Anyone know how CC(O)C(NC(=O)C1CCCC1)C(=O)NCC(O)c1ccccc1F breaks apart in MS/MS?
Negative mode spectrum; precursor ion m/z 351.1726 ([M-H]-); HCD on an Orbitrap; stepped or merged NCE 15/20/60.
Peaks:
strong (>30%): 152.072 [C8H10NO2-] 211.109 [C10H15N2O3-] 307.146 [C16H20FN2O3-]
medium (5-30%): 41.998 [CNO-] 87.056 [C3H7N2O-] 95.030 [C6H4F-] 112.076 [C6H10NO-] 115.051 [C4H7N2O2-] 116.050 [C8H6N-] 134.061 [C8H8NO-]
weak (<5%): 170.082 [C8H12NO3-] 193.098 [C10H13N2O2-]
